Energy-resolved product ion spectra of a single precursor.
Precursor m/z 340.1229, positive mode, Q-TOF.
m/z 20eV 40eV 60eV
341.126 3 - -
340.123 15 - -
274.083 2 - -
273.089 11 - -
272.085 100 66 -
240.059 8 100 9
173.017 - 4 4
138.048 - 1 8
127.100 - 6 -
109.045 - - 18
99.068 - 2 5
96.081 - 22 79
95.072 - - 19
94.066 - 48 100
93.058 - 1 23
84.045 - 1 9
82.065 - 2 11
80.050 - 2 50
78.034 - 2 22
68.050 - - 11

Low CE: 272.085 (C13H16ClFNO2+) most intense. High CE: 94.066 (C6H8N+) most intense.
Which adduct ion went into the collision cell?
[M+H]+
Major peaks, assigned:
272.085 C13H16ClFNO2+; 240.059 C12H12ClFNO+; 109.045 C7H6F+; 96.081 C6H10N+; 94.066 C6H8N+; 93.058 C6H7N+; 82.065 C5H8N+; 78.034 C5H4N+
Candidate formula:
C16H19ClFN3O2
Molecular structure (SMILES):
c1c[nH]c(C2CC(OC)CN2CCOc2ccc(F)cc2Cl)n1
